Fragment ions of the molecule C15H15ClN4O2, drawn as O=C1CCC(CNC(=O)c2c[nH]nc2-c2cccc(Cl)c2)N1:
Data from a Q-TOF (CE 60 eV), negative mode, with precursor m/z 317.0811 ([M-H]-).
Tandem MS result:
82.032:5 111.056:3[C5H7N2O-] 113.071:5[C5H9N2O-] 114.035:31 141.046:26[C9H5N2-] 148.009:100 176.014:5 177.022:46[C9H6ClN2-] 178.032:4 182.035:3[C10H4N3O-] 202.017:34[C10H5ClN3-] 202.022:6 203.030:5
Ion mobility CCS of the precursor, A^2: 178.0
